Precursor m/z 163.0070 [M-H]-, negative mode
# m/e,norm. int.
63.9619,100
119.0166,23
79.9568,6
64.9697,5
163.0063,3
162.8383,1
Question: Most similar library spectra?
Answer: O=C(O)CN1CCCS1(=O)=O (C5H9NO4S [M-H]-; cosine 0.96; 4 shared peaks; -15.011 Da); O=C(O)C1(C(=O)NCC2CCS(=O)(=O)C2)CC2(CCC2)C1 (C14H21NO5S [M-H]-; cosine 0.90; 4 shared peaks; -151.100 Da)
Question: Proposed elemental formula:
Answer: C5H8O4S
Question: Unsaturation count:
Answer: 2
Question: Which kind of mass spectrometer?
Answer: Orbitrap ID-X
Question: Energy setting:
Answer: NCE 30
